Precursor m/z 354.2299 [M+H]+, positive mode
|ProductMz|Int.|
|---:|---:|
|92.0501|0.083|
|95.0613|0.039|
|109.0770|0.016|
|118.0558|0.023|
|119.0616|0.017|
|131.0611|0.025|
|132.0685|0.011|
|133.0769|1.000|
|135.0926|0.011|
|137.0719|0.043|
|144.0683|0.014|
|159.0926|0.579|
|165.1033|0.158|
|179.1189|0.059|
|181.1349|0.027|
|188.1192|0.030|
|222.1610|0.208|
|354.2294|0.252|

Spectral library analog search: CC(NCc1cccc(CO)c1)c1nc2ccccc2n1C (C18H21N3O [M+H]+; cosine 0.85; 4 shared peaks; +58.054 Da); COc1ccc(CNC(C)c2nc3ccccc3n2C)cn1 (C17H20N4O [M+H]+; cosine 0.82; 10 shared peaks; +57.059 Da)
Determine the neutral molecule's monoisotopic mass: 353.2216
What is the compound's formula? C20H27N5O
Exercise: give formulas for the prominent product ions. 222.1610 C12H20N3O+, 179.1189 C10H15N2O+, 165.1033 C9H13N2O+, 159.0926 C10H11N2+, 137.0719 C7H9N2O+, 133.0769 C8H9N2+, 95.0613 C5H7N2+, 92.0501 C6H6N+
What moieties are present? secondary amine; benzene ring; imidazole; pyrazole
Annotated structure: CC(NCC1CCCOC1c1ccnn1C)c1nc2ccccc2n1C
Instrument: Bruker timsTOF Pro 2
CE: 20/40/60 eV combined
Collision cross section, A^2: 183.6
